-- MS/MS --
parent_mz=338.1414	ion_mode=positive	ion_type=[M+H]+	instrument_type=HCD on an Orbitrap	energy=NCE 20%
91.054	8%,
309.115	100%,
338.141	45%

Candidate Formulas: C10H17F6N5O (+1.2 ppm), C14H21F2NO6 (+1.3 ppm), C20H20ClN3 (-1.3 ppm), C12H23F4NO3S (+1.9 ppm), C10H23N7O2S2 (-4.0 ppm); 25 CHNOPSFCl formulas within 5 ppm
Formula: C20H20ClN3
Fragments: 309.115 C19H18ClN2+, 91.054 C7H7+
Diagnostic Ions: 91.054 = benzyl/tropylium
Smiles: Clc1ccc(-c2nn(Cc3ccccc3)c3c2CCNCC3)cc1
